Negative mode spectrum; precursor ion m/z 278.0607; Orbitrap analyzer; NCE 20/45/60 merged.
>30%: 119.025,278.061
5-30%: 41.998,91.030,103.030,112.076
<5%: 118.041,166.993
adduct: [M-H]-
formula: C12H13N3O3S
smiles: C1(C(=O)NS(=O)(=O)c2cncc(C#N)c2)CCCC1
